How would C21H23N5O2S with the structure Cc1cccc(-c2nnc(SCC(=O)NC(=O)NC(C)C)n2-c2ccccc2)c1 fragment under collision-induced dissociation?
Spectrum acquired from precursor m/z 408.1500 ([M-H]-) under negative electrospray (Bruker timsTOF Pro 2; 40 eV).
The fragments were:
117.046, 7.4 / 234.104, 33.9 / 249.114, 16.6 / 266.077, 100.0 / 323.097, 7.0
Ion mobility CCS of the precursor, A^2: 200.7
